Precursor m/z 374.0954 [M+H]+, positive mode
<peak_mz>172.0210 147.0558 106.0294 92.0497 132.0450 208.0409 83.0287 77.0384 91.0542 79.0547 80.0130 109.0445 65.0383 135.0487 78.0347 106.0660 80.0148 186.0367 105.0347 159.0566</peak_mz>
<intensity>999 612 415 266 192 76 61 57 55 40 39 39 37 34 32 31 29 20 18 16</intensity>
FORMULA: C18H13F2N3O4
DIAGNOSTIC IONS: 77.0384 = phenyl
RDBE: 13
NAME: N-(2,2-difluoro-1,3-dioxaindan-5-yl)-3-(4-oxo-1,4-dihydrocinnolin-1-yl)propanamide
SMILES: O=C(CCn1ncc(=O)c2ccccc21)Nc1ccc2c(c1)OC(F)(F)O2
INSTRUMENT: Bruker timsTOF Pro 2
COLLISION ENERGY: 60 eV
CCS: 186.8
